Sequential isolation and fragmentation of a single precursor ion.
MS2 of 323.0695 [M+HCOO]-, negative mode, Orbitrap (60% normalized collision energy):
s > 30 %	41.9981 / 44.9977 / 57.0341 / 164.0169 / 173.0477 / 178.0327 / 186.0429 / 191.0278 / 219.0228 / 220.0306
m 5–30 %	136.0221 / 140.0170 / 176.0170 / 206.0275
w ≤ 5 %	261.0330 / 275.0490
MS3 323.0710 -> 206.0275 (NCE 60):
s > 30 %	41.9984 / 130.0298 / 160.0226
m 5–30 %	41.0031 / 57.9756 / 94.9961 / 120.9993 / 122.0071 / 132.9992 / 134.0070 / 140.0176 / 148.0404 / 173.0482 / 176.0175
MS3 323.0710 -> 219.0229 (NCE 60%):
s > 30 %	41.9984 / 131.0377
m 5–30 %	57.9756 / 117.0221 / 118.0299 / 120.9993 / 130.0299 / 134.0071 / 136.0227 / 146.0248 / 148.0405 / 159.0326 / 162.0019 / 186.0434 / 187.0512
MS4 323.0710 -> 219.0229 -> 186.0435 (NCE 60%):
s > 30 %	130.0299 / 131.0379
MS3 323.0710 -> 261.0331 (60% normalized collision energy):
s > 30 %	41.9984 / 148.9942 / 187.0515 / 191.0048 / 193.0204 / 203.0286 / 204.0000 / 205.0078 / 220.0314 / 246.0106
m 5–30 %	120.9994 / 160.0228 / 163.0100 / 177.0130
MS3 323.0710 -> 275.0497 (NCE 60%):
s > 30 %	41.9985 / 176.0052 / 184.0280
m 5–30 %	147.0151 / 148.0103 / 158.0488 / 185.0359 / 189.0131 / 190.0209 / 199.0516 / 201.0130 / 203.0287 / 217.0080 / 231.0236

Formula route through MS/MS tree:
C14H15N2O5S- -(C4H7NO3)-> C10H8NO2S-
C14H15N2O5S- -(C4H8O3)-> C10H7N2O2S- -(HS)-> C10H6N2O2-
C14H15N2O5S- -(C2H6O2)-> C12H9N2O3S-
C14H15N2O5S- -(CH4O2)-> C13H11N2O3S-
Formula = C13H14N2O3S
Smiles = CC1(O)CN(C(=O)c2ccc3c(c2)NC(=O)CS3)C1
